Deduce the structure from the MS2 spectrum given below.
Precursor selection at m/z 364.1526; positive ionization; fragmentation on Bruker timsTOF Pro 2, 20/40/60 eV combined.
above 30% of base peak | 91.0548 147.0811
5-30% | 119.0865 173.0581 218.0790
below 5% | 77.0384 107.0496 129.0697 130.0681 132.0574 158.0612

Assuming [M+H]+, what neutral mass results? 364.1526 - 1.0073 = 363.1453 Da.
Taking C20H20F3NO2 from the 81 candidates at 10 ppm (+2.0 ppm error, RDBE 10).
Assign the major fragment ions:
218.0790 C10H11F3NO+, loss of C10H10O
173.0581 C9H8F3+, loss of C11H13NO2
These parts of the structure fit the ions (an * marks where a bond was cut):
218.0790 *NC(=O)Cc1cccc(CC(F)(F)F)c1
173.0581 *Cc1cccc(CC(F)(F)F)c1
Taken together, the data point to CC1COc2ccccc2C1NC(=O)Cc1cccc(CC(F)(F)F)c1 (C20H20F3NO2).
